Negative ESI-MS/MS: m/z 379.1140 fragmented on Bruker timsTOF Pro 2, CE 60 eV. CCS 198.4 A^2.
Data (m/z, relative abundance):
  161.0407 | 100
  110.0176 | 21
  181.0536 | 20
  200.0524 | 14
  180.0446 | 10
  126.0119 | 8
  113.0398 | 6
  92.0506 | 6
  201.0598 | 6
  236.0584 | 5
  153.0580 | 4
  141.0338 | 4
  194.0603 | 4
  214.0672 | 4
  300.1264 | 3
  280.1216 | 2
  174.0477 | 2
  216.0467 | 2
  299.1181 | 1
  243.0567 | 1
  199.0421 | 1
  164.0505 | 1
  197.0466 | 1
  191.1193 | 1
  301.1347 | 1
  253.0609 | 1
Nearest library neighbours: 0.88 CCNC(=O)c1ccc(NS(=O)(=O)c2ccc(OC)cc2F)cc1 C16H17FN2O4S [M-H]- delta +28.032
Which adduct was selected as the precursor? [M-H]-
Which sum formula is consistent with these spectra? C18H21FN2O4S
Label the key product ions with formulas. 110.0176 C6H3FO-, 92.0506 C6H6N-
Structure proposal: COc1ccc(S(=O)(=O)Nc2ccc(C(=O)NCC(C)C)cc2)c(F)c1
